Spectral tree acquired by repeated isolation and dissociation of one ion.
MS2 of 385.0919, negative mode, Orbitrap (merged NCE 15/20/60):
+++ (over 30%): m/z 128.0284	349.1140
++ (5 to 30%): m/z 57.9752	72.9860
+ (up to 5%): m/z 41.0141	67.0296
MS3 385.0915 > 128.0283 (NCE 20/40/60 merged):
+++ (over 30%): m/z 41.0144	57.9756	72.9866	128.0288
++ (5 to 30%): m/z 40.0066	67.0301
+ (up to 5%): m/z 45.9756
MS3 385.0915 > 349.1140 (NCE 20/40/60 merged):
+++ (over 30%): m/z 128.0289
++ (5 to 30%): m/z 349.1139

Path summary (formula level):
C16H19ClFN4O2S- -(ClH)-> C16H18FN4O2S-
Ionization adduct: [M+Cl]-
Predicted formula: C16H19FN4O2S
SMILES: CCc1nnc(NC(=O)NC2(c3ccc(F)cc3)CCOCC2)s1
